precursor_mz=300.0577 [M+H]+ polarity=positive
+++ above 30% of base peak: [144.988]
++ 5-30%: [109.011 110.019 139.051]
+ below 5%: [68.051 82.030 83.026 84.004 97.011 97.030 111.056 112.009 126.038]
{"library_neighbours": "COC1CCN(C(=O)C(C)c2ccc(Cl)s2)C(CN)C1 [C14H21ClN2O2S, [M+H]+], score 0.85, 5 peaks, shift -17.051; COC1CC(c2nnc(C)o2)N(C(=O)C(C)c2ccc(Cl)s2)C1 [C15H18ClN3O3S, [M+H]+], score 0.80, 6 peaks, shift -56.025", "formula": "C12H14ClN3O2S", "precursor_ion": "C12H15ClN3O2S+", "groups": "amide; thiophene; aryl chloride", "smiles": "Cc1noc(CCC(=O)NCCc2ccc(Cl)s2)n1", "instrument": "Bruker timsTOF Pro 2", "collision_energy": "40 eV", "ccs": "163.3"}
